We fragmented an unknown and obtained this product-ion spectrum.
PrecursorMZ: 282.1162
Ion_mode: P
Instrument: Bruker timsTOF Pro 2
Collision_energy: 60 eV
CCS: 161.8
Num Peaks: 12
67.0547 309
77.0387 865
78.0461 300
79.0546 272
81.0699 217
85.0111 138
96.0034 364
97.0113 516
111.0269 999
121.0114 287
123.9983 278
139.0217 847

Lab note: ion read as [M+H]+, so M = 282.1162 - 1.0073 = 281.1089 Da.
Entry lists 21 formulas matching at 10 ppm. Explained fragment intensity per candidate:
C14H19NO3S +1.3 ppm, 100%
C8H20N5O2PS +4.9 ppm, 95%
C7H16FN7O2S +6.8 ppm, 95%
C12H16FN5S -7.5 ppm, 79%
C12H18F3NOS +10.0 ppm, 95%
C14H19NO3S is favoured by the fragmentation data (+1.3 ppm; RDBE 6).
Explained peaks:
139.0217 C7H7OS+, loss of C7H13NO2
111.0269 C6H7S+, loss of C8H13NO3
97.0113 C5H5S+, loss of C9H15NO3
96.0034 C5H4S+, loss of C9H16NO3
77.0387 C6H5+, loss of C8H15NO3S
Candidate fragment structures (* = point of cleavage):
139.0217 *C(=O)c1sccc1CC
111.0269 *c1sccc1CC
97.0113 *Cc1ccsc1*
96.0034 *Cc1ccsc1*
The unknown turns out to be 2-(3-ethylthiophene-2-amido)cyclohexane-1-carboxylic acid; its formula is C14H19NO3S and its SMILES is CCc1ccsc1C(=O)NC1CCCCC1C(=O)O.
